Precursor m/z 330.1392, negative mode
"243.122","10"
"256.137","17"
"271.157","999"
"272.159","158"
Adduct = [M-H]-
Candidate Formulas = C16H21N5OS (-0.6 ppm), C14H23FN3O3P (+1.1 ppm), C15H25NO5S (+3.4 ppm), C13H22ClF4N3 (+8.0 ppm); 41 CHNOPSFCl formulas within 10 ppm
Formula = C16H21N5OS
Smiles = CN(C)c1cccc(C2CCCN2CC(=O)Nc2nncs2)c1
Instrument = Bruker timsTOF Pro 2
Collision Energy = 40 eV
Ccs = 181.8
